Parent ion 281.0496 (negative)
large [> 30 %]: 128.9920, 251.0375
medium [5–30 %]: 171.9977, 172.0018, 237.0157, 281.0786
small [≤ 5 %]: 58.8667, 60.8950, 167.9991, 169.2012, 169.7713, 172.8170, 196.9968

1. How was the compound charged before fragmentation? [M-H]-
2. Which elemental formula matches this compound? C13H12ClFN2O2
3. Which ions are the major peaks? 171.9977 C7H4ClFNO-; 128.9920 C6H3ClF-
4. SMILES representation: Cc1noc(C)c1CNC(=O)c1ccc(Cl)c(F)c1
5. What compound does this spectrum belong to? 4-chloro-N-[(3,5-dimethyl-1,2-oxazol-4-yl)methyl]-3-fluorobenzamide
6. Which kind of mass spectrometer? Bruker timsTOF Pro 2
7. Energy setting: 40 eV
8. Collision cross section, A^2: 182.7
